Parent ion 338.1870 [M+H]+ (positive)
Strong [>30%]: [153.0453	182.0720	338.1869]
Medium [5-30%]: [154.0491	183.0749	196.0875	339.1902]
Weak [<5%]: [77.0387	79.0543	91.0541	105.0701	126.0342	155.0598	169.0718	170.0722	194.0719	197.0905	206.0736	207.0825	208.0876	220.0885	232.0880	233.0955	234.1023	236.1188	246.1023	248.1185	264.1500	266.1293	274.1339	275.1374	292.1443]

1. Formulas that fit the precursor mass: C17H24FN3O3 (-1.3 ppm), C20H23N3O2 (+2.1 ppm), C17H27ClF3N (+3.9 ppm), C13H28N3O5P (+9.1 ppm); 30 CHNOPSFCl formulas within 10 ppm
2. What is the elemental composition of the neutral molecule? C20H23N3O2
3. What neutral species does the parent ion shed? C2H6O (ethanol) to 292.1443
4. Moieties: alcohol, nitrile, benzene ring, pyridine, piperidine
5. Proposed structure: CCOC1CC(O)C12CCN(c1cc(C#N)c3ccccc3n1)CC2
6. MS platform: Bruker timsTOF Pro 2
7. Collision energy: stepped 20/40/60 eV
8. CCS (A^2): 185.9
